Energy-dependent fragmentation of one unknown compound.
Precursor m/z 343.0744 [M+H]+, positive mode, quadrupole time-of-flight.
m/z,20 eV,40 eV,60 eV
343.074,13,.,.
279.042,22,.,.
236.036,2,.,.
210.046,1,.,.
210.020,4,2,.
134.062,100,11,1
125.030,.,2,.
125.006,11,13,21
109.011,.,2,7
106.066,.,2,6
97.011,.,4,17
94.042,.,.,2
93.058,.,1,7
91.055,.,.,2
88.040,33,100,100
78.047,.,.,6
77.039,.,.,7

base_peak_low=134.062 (C5H9FNO2+); base_peak_high=88.040 (C3H6NO2+)
Main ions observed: 134.062 C5H9FNO2+, 125.006 C6H5OS+, 88.040 C3H6NO2+. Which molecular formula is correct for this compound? C12H14F4N2O3S. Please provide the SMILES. O=C(NCCN=S(=O)(c1ccccc1)C(F)(F)F)OCCF.
